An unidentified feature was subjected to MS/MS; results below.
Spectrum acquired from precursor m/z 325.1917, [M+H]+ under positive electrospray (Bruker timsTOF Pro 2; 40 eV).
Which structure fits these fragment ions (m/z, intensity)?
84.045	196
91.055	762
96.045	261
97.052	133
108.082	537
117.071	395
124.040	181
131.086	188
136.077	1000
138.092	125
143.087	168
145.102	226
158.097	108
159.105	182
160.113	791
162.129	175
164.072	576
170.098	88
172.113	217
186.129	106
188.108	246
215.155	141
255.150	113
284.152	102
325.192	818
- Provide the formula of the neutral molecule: C20H24N2O2
- Proposed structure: Cc1nc(CC2CC2)oc1C(=O)N1CCCC(c2ccccc2)C1
